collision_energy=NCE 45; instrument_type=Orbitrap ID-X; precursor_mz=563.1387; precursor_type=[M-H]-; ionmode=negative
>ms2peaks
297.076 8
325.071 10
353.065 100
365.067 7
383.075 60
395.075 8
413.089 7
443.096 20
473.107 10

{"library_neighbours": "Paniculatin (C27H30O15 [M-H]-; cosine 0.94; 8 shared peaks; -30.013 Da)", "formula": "C26H28O14", "np_class": "Shikimates and Phenylpropanoids / Flavonoids / Flavones", "groups": "phenol; alcohol; benzene ring", "smiles": "c1(O)c(C2OCC(O)C(O)C2O)c(O)c(C2OC(CO)C(O)C(O)C2O)c2oc(-c3ccc(O)cc3)cc(=O)c12", "name": "isoschaftoside", "reported_from": "Passiflora incarnata, Vicia faba and others"}
